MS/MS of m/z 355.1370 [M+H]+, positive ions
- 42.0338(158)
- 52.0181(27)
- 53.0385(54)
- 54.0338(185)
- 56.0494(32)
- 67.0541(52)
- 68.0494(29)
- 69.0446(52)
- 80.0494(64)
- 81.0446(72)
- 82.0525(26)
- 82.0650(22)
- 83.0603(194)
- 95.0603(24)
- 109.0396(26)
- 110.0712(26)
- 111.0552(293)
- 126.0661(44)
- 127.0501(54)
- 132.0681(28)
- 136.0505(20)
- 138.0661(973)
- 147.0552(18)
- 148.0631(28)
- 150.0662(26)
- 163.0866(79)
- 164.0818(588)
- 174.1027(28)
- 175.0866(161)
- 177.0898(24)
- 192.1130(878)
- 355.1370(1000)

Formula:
C16H17F3N4O2
Canonical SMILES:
Cn1ccnc(N2CCC(COc3cccc(C(F)(F)F)n3)C2)c1=O
Common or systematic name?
1-methyl-3-[3-({[6-(trifluoromethyl)pyridin-2-yl]oxy}methyl)pyrrolidin-1-yl]-1,2-dihydropyrazin-2-one
Instrument:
Orbitrap ID-X, MSn scans merged into one pseudo-MS2
CE:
stepped or merged NCE 20/40/45/60
